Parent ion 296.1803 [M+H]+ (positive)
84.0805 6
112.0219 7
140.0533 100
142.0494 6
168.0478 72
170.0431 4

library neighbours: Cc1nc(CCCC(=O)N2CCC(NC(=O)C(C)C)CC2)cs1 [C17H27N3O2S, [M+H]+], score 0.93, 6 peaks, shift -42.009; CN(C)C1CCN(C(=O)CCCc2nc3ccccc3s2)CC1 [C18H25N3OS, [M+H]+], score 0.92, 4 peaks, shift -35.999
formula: C15H25N3OS
diagnostic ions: 84.0805 = tetrahydropyridinium (piperidine type)
smiles: CN(C)C1CCN(C(=O)CCCc2nc(C)cs2)CC1
instrument: Bruker timsTOF Pro 2
collision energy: 40 eV
ccs: 172.2
